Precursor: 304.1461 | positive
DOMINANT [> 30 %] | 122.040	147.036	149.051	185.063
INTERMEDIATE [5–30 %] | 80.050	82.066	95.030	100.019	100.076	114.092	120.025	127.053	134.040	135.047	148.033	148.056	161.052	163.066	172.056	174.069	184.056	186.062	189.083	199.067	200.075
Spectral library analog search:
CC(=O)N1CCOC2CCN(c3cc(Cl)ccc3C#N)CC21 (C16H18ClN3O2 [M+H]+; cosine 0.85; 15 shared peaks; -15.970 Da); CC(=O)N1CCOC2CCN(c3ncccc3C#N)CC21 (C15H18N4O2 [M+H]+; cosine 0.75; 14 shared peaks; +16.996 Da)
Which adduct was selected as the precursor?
[M+H]+
MolecularFormula:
C16H18FN3O2
Precursor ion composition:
C16H19FN3O2+
Which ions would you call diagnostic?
100.076 = methylene-morpholinium
Canonical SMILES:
O=C(C)N1CCOC2CCN(c3ccc(F)cc3C#N)CC21
Instrument:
Bruker timsTOF Pro 2
Energy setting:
60 eV
CCS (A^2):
164.3
